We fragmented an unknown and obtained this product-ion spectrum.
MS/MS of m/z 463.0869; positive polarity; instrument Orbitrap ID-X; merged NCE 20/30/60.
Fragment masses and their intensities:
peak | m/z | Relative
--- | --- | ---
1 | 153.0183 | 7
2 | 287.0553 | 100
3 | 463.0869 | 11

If [M+H]+ is correct, the neutral compound is 463.0869 - 1.0073 = 462.0796 Da.
5 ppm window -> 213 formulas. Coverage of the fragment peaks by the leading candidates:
C15H11FN10O7 0.0 ppm, 100%
C19H20F2O9S 0.0 ppm, 100%
C21H18O12 -0.4 ppm, 100%
Fragment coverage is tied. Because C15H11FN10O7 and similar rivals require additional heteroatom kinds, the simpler C21H18O12 is chosen (-0.4 ppm; RDBE 13).
The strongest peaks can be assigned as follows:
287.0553 C15H11O6+, loss of an anhydro-hexuronic acid (C6H8O6)
153.0183 C7H5O4+, loss of C14H14O8; flavonoid A-ring RDA ion (1,3A+)
Q: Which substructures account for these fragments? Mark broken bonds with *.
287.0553 *Oc1cc(-c2cc(=O)c3c(O)cc(O)cc3o2)ccc1O
Here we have Luteolin 3'-o-glucuronide, C21H18O12, whose SMILES is O=C(O)C1OC(Oc2cc(-c3cc(=O)c4c(O)cc(O)cc4o3)ccc2O)C(O)C(O)C1O.
A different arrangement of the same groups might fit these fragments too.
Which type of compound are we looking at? Flavonoids / Flavonoid glycosides
